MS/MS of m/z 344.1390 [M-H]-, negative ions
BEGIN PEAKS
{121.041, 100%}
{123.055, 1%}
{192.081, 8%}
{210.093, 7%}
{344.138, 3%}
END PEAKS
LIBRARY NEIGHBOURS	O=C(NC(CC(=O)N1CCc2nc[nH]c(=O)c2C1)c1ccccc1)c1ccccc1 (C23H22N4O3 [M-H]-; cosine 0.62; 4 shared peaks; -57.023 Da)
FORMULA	C21H19N3O2
FRAGMENTS	210.093 C14H12NO-, 192.081 C14H10N-, 121.041 C6H5N2O-
RDBE	14
GROUPS	amide; benzene ring; pyrimidine
SMILES	O=C(c1ccccc1Cc1ccccc1)N1CCc2nc[nH]c(=O)c2C1
INSTRUMENT	Bruker timsTOF Pro 2
COLLISION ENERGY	40 eV
CCS	181.7
